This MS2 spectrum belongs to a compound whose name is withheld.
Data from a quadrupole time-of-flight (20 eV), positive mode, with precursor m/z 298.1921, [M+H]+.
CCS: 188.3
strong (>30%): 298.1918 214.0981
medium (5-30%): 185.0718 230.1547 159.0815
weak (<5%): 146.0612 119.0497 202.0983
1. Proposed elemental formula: C18H23N3O
2. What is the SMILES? CC1(C)C(NC(=O)c2cccc(Cn3ccnc3)c2)C1(C)C
3. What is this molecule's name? 3-[(1H-imidazol-1-yl)methyl]-N-(2,2,3,3-tetramethylcyclopropyl)benzamide
